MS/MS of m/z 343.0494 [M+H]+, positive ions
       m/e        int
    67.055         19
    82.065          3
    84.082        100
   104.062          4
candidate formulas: C12H14ClF3N2O2S (+1.4 ppm), C12H8F6N2O3 (-5.2 ppm), C10H16ClFN4O2S2 (+9.9 ppm); 127 CHNOPSFCl formulas within 10 ppm
formula: C12H14ClF3N2O2S
fragments: 84.082 C5H10N+, 67.055 C5H7+
groups: secondary amine, sulfonamide, benzene ring, piperidine, trifluoromethyl, aryl chloride
smiles: O=S(=O)(NC1CCNCC1)c1ccc(Cl)cc1C(F)(F)F
name: 4-chloro-N-(piperidin-4-yl)-2-(trifluoromethyl)benzene-1-sulfonamide
instrument: Bruker timsTOF Pro 2
collision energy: 60 eV
ccs: 170.4
